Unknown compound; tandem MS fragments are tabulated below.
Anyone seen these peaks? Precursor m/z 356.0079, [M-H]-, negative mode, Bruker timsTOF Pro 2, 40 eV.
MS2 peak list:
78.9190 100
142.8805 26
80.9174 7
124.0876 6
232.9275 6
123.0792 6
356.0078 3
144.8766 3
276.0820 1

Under [M-H]-, neutral M equals 356.0079 + 1.0073 = 357.0152 Da.
Allowing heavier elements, C13H16BrN3O2S fits at +1.4 ppm (RDBE 7).
Fragment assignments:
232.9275 C7H6BrO2S-, loss of C6H9N3
124.0876 C6H10N3-, loss of C7H5BrO2S
78.9190 Br-, loss of C13H15N3O2S; bromide
Substructure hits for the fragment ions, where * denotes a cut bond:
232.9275 *S(=O)(=O)c1cccc(C)c1Br
124.0876 *Nc1cc(C(C)C)n[nH]1
Structure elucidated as Cc1cccc(S(=O)(=O)Nc2cc(C(C)C)n[nH]2)c1Br; its formula is C13H16BrN3O2S.
